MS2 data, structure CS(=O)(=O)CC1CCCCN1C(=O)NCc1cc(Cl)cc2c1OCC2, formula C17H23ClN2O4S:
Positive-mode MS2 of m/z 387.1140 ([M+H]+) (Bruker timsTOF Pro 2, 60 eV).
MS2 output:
77.039:9[C6H5+] 81.071:5[C6H9+] 84.082:100[C5H10N+] 95.017:8[C2H7O2S+] 98.097:10[C6H12N+] 103.055:22[C8H7+] 132.058:6 139.032:47[C8H8Cl+] 167.026:45[C9H8ClO+] 178.091:11[C7H16NO2S+]
CCS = 185.1
